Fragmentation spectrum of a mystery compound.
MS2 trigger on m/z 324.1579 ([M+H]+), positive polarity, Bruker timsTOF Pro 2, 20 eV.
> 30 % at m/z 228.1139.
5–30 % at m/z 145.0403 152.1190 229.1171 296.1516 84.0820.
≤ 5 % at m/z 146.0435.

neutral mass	323.1495
formula	C16H17N7O
rdbe	12
groups	amide; benzene ring; pyrrolidine; pyrazole
smiles	O=C(c1ccccc1-n1cnnn1)N1CCCC1Cn1cccn1
